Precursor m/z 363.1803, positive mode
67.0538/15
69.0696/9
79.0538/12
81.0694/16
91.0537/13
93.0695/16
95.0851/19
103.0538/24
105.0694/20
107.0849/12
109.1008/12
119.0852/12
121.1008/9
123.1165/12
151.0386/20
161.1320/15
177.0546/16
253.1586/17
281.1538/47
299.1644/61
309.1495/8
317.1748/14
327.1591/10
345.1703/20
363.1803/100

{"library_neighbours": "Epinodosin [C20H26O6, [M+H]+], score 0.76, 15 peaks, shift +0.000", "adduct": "[M+H]+", "neutral_mass": "362.1729", "formula": "C20H26O6", "fragments": "345.1703 C20H25O5+, 299.1644 C19H23O3+, 281.1538 C19H21O2+, 105.0694 C8H9+, 103.0538 C8H7+", "neutral_losses": "H2O (water) to 345.1703", "class": "Prenol lipids", "smiles": "C12CCC(C)(C)C3C(O)OCC13C1CCC3C(=C)C(=O)C1(C(=O)O2)C3O", "name": "Enmein, 13-deoxy-19-hydroxy-, (19R)-", "instrument": "Orbitrap ID-X", "collision_energy": "NCE 20/30/60 merged"}
